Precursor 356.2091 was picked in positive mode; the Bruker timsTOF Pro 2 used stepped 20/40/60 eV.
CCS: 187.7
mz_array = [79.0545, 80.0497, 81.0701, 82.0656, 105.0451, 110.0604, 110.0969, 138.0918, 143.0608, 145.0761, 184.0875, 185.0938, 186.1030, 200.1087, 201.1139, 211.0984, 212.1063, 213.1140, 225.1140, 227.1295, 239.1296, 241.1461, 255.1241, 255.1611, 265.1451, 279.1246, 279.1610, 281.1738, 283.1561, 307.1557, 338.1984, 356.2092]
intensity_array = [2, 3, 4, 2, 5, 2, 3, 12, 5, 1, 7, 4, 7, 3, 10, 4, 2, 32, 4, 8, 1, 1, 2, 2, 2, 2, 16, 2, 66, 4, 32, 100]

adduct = [M+H]+
fragments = 338.1984 C19H24N5O+, 283.1561 C16H19N4O+, 279.1610 C17H19N4+, 213.1140 C12H13N4+, 138.0918 C8H12NO+
formula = C19H25N5O2
smiles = CNC(=O)CC1(O)CCCN(c2nc(-c3ccncc3)nc(C)c2C)C1
